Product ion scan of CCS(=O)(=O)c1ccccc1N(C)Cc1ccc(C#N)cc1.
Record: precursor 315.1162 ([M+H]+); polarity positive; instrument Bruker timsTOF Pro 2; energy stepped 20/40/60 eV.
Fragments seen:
{89.039 23 C7H5+; 104.050 17 C7H6N+; 106.066 15 C7H8N+; 116.050 79 C8H6N+; 190.066 12 C14H8N+; 199.067 26 C9H13NO2S+; 207.092 32 C14H11N2+; 222.116 100 C15H14N2+}
Collision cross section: 172.0
